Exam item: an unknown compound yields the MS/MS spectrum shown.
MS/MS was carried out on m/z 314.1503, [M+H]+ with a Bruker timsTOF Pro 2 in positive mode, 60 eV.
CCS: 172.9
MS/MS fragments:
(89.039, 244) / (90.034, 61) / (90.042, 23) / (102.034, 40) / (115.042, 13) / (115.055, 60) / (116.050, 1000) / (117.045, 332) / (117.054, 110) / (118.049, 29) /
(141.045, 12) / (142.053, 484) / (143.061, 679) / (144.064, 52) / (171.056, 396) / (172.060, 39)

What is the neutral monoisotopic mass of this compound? 313.1426. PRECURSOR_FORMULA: C17H20N3O3+. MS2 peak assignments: 171.056 C10H7N2O+, 143.061 C9H7N2+, 142.053 C9H6N2+, 116.050 C8H6N+, 90.034 C6H4N+, 89.039 C7H5+. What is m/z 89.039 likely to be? C7H5+. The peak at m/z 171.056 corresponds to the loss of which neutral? C7H13NO2. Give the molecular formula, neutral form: C17H19N3O3. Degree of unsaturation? 10. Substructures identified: carboxylic acid, amide, benzene ring, pyrazole. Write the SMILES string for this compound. CC(CN(C(=O)c1ccc(-n2cccn2)cc1)C1CC1)C(=O)O. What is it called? 3-{N-cyclopropyl-1-[4-(1H-pyrazol-1-yl)phenyl]formamido}-2-methylpropanoic acid.
